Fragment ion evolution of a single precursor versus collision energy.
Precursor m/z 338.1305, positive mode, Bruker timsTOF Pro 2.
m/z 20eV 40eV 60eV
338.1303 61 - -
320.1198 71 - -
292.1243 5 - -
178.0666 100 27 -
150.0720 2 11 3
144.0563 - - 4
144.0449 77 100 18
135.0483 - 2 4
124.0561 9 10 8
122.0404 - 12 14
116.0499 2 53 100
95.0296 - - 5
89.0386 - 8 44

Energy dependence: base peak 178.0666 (C10H9FNO+) at low CE -> 116.0499 (C8H6N+) at high CE.
Give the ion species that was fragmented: [M+H]+
Product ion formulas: 320.1198 C19H15FN3O+, 178.0666 C10H9FNO+, 150.0720 C9H9FN+, 144.0449 C9H6NO+, 124.0561 C7H7FN+, 122.0404 C7H5FN+, 116.0499 C8H6N+, 89.0386 C7H5+
Elemental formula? C19H16FN3O2
Output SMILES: N#CCc1cccc(C(=O)NC2CCN(c3ccccc3F)C2=O)c1
Identify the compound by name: 3-(cyanomethyl)-N-[1-(2-fluorophenyl)-2-oxopyrrolidin-3-yl]benzamide
